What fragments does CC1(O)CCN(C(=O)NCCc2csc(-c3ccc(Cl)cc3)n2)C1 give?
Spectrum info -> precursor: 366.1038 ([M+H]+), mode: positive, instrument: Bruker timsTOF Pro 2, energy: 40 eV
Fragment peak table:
	[222.0147 100.0]
	[265.0207 76.5]
	[84.0811 40.3]
	[102.0918 11.5]
	[85.0108 6.8]
	[128.0707 4.4]
	[82.0655 2.3]
